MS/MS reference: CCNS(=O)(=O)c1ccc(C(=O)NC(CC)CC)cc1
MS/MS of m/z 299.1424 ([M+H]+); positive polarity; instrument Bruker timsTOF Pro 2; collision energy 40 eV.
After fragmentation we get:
77.0393/55 [C6H5+]
79.0548/14 [C6H7+]
79.9808/19 [H2NO2S+]
103.0185/35 [C7H3O+]
105.0342/33 [C7H5O+]
120.0448/22 [C7H6NO+]
121.0291/28
122.0605/38 [C7H8NO+]
141.0012/34 [C6H5O2S+]
148.0764/100
212.0381/73 [C9H10NO3S+]
229.0646/35 [C9H13N2O3S+]
CCS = 176.6
